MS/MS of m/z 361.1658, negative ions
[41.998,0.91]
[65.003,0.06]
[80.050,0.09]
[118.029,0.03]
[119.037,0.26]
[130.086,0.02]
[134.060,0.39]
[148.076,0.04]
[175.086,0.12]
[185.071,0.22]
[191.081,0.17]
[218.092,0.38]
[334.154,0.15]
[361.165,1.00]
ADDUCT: [M-H]-
FORMULA: C21H22N4O2
CLASS: Indoles and derivatives / Indoles
SMILES: Cc1noc2nc(C(C)C)cc(C(=O)NCCc3c[nH]c4ccccc34)c12
INSTRUMENT: Orbitrap ID-X
COLLISION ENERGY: NCE 20/30/60 merged
